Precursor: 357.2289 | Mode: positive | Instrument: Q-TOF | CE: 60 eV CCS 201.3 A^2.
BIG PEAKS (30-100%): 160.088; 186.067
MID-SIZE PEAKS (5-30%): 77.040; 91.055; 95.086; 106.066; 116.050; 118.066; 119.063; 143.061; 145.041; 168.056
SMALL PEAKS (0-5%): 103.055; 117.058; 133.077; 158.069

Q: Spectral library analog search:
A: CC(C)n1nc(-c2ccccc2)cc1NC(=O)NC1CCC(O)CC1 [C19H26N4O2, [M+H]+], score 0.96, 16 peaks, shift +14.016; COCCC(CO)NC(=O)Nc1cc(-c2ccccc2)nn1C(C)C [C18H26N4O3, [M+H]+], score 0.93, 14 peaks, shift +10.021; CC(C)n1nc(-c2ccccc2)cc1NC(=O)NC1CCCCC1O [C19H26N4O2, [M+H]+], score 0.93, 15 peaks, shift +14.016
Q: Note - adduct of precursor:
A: [M+H]+
Q: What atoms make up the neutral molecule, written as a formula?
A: C20H28N4O2
Q: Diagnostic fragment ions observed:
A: 77.040 = phenyl
Q: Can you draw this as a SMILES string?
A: c1(-c2ccccc2)cc(NC(=O)NC2CCC(CO)CC2)n(C(C)C)n1
